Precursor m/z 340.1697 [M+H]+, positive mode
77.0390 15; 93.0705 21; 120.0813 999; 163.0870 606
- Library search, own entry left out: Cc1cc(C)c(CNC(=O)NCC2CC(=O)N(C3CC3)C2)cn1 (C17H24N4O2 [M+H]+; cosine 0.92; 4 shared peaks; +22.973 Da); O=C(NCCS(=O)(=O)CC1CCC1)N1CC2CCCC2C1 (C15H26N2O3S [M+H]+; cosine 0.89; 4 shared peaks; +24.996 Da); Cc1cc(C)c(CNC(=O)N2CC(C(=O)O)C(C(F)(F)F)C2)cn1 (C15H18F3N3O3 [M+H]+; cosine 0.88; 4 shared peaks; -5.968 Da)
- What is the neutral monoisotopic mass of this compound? 339.1617
- Formula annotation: C16H25N3O3S
- Elucidated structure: Cc1ccc(CNC(=O)N2CCC(C)(C)S(=O)(=O)CC2)nc1C
- MS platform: Bruker timsTOF Pro 2
- Collision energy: 40 eV
- Collision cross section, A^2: 174.0
